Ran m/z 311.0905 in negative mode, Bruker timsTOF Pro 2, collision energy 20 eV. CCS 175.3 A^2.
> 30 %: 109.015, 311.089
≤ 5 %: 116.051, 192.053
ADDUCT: [M-H]-
FORMULA: C14H12N6O3
NAME: methyl 1-phenyl-5-[(4H-1,2,4-triazol-3-yl)carbamoyl]-1H-pyrazole-3-carboxylate
SMILES: COC(=O)c1cc(C(=O)Nc2nnc[nH]2)n(-c2ccccc2)n1
